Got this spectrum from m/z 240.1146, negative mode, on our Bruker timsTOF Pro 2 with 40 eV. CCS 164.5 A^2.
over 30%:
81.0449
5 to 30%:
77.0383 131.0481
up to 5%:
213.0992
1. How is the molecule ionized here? [M-H]-
2. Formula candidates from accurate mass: C14H15N3O (+1.5 ppm), C11H16FN3O2 (-3.2 ppm), C12H20NO2P (-5.3 ppm), C13H20ClNO (-6.1 ppm), C9H15F4N3 (+6.9 ppm); 9 CHNOPSFCl formulas within 10 ppm
3. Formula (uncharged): C14H15N3O
4. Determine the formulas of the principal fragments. 81.0449 C4H5N2-; 77.0383 C6H5-
5. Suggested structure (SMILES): Cc1cc(C(=O)NC2CC2c2ccccc2)[nH]n1
